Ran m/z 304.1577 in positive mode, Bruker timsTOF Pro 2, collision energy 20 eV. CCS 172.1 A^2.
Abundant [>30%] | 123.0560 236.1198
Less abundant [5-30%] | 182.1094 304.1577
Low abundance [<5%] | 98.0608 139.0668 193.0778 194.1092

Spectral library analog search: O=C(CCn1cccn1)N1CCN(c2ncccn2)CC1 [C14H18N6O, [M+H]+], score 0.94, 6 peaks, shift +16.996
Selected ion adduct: [M+H]+
Which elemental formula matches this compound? C15H18FN5O
Formula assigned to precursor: C15H19FN5O+
SMILES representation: O=C(CCn1cccn1)N1CCN(c2ncccc2F)CC1
Name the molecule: 1-[4-(3-fluoropyridin-2-yl)piperazin-1-yl]-3-(1H-pyrazol-1-yl)propan-1-one
